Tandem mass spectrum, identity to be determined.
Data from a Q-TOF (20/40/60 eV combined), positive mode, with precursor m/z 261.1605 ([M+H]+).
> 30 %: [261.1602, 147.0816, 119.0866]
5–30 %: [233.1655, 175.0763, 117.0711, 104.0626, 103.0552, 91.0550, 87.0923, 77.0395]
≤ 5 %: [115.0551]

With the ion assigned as [M+H]+, the free molecule has mass 261.1605 - 1.0073 = 260.1532.
10 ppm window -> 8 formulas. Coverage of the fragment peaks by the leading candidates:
C8H20N8S +0.2 ppm, 25%
C15H20N2O2 +2.9 ppm, 100%
C10H21ClN6 +6.2 ppm, 37%
C8H17FN8O +8.8 ppm, 97%
We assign C15H20N2O2, which fits the MS/MS peaks best (+2.9 ppm; RDBE = 7).
Here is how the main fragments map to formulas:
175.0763 C11H11O2+, loss of C4H10N2
147.0816 C10H11O+, loss of C5H10N2O
119.0866 C9H11+, loss of C6H10N2O2
91.0550 C7H7+, loss of C8H14N2O2; benzyl/tropylium
87.0923 C4H11N2+, loss of C11H10O2
Structure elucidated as C1(N)CCN(C(=O)C2Cc3cc(C)c(C)cc3O2)C1; its formula is C15H20N2O2.
